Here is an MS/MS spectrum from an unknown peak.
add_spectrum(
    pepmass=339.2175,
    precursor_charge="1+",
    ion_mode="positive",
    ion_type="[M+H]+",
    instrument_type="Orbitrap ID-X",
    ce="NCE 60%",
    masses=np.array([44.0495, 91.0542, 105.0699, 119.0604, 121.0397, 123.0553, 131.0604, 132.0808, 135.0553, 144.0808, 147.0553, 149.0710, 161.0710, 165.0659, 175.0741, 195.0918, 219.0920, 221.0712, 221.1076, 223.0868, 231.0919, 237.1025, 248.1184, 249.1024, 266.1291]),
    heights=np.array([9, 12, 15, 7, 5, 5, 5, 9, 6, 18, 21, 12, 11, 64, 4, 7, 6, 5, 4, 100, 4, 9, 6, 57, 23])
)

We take [M+H]+, so the intact neutral weighs 339.2175 - 1.0073 = 338.2102 Da.
12 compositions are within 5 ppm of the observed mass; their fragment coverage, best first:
C20H26N4O -1.3 ppm, 67%
C17H27FN4O2 -4.7 ppm, 48%
C10H24F2N10O -0.1 ppm, 36%
C12H28ClFN8 -2.1 ppm, 33%
Fragment-based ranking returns C20H26N4O; error = -1.3 ppm, RDBE = 10.
With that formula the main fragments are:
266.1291 C16H16N3O+, loss of diethylamine (C4H11N)
249.1024 C16H13N2O+, loss of C4H14N2
223.0868 C14H11N2O+, loss of C6H16N2
161.0710 C9H9N2O+, loss of C11H18N2
149.0710 C8H9N2O+, loss of C12H18N2
147.0553 C8H7N2O+, loss of C12H20N2
144.0808 C10H10N+, loss of C10H17N3O
105.0699 C8H9+, loss of C12H18N4O
91.0542 C7H7+, loss of C13H20N4O; benzyl/tropylium
Bond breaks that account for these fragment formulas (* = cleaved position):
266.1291 *C(=O)c1cccnc1N1CCNC(c2ccccc2)C1
144.0808 *CCNC(C*)c1ccccc1
105.0699 *CC(*)c1ccccc1
91.0542 *C(*)c1ccccc1
Solution: N,N-DIETHYL-2-(3-PHENYLPIPERAZIN-1-YL)PYRIDINE-3-CARBOXAMIDE (C20H26N4O), SMILES CCN(CC)C(=O)c1cccnc1N1CCNC(c2ccccc2)C1.
